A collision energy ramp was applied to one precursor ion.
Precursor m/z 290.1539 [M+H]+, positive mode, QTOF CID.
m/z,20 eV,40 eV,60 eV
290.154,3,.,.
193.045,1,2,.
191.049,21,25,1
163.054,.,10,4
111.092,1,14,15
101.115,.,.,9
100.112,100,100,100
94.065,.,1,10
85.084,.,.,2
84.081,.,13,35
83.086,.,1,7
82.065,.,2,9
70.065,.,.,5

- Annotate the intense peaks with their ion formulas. 191.049 C6H11N2O3S+, 111.092 C6H11N2+, 100.112 C6H14N+, 84.081 C5H10N+
- Molecular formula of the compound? C12H23N3O3S
- Structure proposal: O=C1NCCCCC1NS(=O)(=O)N1CCCCCC1
